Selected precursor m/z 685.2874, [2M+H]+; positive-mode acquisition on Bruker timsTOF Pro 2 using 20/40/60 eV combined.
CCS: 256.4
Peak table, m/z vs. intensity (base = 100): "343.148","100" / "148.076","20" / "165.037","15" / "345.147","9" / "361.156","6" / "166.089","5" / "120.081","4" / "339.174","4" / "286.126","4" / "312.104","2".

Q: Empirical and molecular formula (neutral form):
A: C19H22N2O2S
Q: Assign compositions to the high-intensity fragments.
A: 165.037 C9H9OS+, 148.076 C9H10NO+, 120.081 C8H10N+
Q: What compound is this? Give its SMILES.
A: CNC(=O)c1ccc(CN(C)C(=O)c2cc3c(s2)CCCC3)cc1
